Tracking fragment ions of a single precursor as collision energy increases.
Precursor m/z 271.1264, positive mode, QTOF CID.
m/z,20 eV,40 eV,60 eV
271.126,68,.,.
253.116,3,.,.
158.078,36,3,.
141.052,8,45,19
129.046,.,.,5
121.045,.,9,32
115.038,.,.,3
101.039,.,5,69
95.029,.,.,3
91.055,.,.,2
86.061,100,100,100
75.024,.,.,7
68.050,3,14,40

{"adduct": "[M+H]+", "fragments": "158.078 C8H10F2N+; 141.052 C8H7F2+; 86.061 C4H8NO+; 68.050 C4H6N+", "formula": "C13H16F2N2O2", "smiles": "O=C(NCCc1c(F)cccc1F)C1CC(O)CN1", "name": "N-[2-(2,6-difluorophenyl)ethyl]-4-hydroxypyrrolidine-2-carboxamide"}
